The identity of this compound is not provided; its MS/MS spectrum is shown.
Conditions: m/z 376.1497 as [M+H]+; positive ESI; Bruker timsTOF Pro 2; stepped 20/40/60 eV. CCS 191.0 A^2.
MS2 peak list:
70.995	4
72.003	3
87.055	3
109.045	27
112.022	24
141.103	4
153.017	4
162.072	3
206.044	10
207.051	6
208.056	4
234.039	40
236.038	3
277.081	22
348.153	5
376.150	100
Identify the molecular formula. C19H22FN3O2S
Putative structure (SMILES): CCCC1C(=O)NCCN1C(=O)c1sc(Cc2ccc(F)cc2)nc1C
